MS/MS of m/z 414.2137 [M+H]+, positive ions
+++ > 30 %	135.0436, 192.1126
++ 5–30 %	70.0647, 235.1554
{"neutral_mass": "413.2063", "candidate_formulas": "C12H29FN9O4P (0.0 ppm), C21H27N5O4 (+0.3 ppm), C13H29ClFN9O3 (-0.4 ppm), C15H33Cl2N7O2 (-2.1 ppm), C17H31F3N3O3P (+2.2 ppm); 39 CHNOPSFCl formulas within 5 ppm", "formula": "C21H27N5O4", "diagnostic_ions": "135.0436 = methylenedioxybenzyl or methoxybenzoyl", "groups": "amide; tertiary amine; benzene ring; piperidine", "smiles": "Cn1nc(C2CCN(CC(=O)NCc3ccc4c(c3)OCO4)CC2)n(C2CC2)c1=O", "instrument": "Orbitrap ID-X", "collision_energy": "60% (normalized)"}
